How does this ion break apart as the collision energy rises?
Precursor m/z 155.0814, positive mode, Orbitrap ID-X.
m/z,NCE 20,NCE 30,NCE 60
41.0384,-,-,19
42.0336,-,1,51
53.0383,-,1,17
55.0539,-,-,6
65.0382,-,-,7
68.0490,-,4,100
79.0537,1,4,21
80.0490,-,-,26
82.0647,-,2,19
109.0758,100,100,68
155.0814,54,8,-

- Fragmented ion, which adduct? [M+H]+
- Peak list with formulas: 109.0758 C6H9N2+, 80.0490 C5H6N+
- Formula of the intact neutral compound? C7H10N2O2
- Report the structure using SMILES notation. Cc1cc(C)n(CC(=O)O)n1
